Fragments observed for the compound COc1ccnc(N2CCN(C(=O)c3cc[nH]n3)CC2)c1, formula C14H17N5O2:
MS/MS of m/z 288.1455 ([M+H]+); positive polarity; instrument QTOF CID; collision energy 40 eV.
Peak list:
ABUNDANT: 94.040 [C4H4N3+] 95.024 [C4H3N2O+] 138.067 [C6H8N3O+] 151.087 [C8H11N2O+] | LESS ABUNDANT: 108.045 [C6H6NO+] 125.072 [C6H9N2O+] 177.103 [C10H13N2O+] 189.067 [C10H9N2O2+] 194.129 [C10H16N3O+] | LOW ABUNDANCE: 149.071 [C8H9N2O+] 164.083 [C8H10N3O+] 245.105 [C12H13N4O2+] 288.147 [C14H18N5O2+]
Collision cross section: 163.5
